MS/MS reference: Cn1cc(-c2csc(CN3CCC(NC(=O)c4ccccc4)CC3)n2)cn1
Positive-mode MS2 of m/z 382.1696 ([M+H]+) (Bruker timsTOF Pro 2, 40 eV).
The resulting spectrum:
105.0338:100 174.0918:94 178.0437:43 217.1339:34 138.0250:27 77.0389:6 188.1074:4 96.0811:3 82.0654:2 180.0404:2
